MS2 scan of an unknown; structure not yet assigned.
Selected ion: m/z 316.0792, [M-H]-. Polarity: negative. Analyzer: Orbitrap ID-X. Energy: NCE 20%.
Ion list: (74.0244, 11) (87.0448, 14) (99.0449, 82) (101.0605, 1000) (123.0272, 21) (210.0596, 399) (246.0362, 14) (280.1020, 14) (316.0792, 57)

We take [M-H]-, so the intact neutral weighs 316.0792 + 1.0073 = 317.0865 Da.
For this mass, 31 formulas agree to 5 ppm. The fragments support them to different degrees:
C12H19N3O3S2 -1.0 ppm, 98%
C9H17F2N3O5S +2.5 ppm, 73%
C11H14F2N5O2P +3.7 ppm, 98%
C14H20ClNO3S +3.9 ppm, 100%
C13H20NO4PS +4.4 ppm, 99%
m/z 280.1020 unexplained by C13H20NO4PS; explained by C14H20ClNO3S as C14H18NO3S-.
Top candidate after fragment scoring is C14H20ClNO3S at +3.9 ppm with RDBE 5.
Working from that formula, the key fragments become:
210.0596 C10H12NO2S-, loss of C4H7ClO
101.0605 C5H9O2-, loss of C9H10ClNOS
99.0449 C5H7O2-, loss of C9H12ClNOS
Candidate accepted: C(O)(C(=O)NCCCCc1ccc(Cl)s1)C1(O)CCC1, C14H20ClNO3S.
